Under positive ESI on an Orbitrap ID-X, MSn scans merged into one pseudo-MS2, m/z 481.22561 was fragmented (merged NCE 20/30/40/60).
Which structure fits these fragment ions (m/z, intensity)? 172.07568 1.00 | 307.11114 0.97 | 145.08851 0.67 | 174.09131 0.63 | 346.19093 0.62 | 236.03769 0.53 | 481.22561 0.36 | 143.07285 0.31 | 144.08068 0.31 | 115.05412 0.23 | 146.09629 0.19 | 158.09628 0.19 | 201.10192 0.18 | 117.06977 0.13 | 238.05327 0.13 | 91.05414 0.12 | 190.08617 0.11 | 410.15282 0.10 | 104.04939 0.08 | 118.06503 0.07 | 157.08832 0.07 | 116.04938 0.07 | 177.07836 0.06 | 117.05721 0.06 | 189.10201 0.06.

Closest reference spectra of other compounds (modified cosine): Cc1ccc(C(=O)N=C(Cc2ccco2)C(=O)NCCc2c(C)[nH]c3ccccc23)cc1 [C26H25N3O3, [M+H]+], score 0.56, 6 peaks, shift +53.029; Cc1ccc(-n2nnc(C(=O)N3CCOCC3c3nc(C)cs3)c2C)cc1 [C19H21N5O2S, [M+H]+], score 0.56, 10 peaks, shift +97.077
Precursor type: [M+H]+
What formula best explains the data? C26H32N4O3S
Calculated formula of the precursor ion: C26H33N4O3S+
Key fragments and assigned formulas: 307.11114 C15H19N2O3S+, 172.07568 C11H10NO+, 145.08851 C10H11N+
Precursor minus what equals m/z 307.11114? C11H14N2
Compound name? N-[2-(5-METHYL-1H-INDOL-3-YL)ETHYL]-4-(PYRROLIDIN-1-YL)-3-(PYRROLIDINE-1-SULFONYL)BENZAMIDE
Compound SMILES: Cc1ccc2[nH]cc(CCNC(=O)c3ccc(N4CCCC4)c(S(=O)(=O)N4CCCC4)c3)c2c1
